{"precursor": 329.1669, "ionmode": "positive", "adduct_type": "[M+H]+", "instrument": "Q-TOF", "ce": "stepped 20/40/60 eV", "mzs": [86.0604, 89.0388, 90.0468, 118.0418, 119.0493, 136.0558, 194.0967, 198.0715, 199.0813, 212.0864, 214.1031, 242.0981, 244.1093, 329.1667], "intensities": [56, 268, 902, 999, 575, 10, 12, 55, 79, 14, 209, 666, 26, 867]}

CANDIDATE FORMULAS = C10H24N4O8 (+0.6 ppm), C19H21FN2O2 (+2.8 ppm), C9H19F3N8O2 (+4.0 ppm), C16H25FN2O2S (-7.5 ppm), C24H21F (-9.5 ppm); 43 CHNOPSFCl formulas within 10 ppm
FORMULA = C19H21FN2O2
FRAGMENTS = 242.0981 C15H13FNO+, 119.0493 C8H7O+, 118.0418 C8H6O+, 90.0468 C7H6+, 89.0388 C7H5+
NEUTRAL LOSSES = C4H9NO (morpholine) to 242.0981
RDBE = 10
SMILES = Cc1ccc(NC(=O)c2ccc(CN3CCOCC3)cc2)cc1F
